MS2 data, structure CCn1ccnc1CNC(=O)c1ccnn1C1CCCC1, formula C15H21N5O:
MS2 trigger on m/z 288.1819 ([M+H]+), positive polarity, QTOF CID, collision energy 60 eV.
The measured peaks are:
STRONG (30-100%): 81.0452	95.0244	109.0764
Ion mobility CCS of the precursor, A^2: 175.9
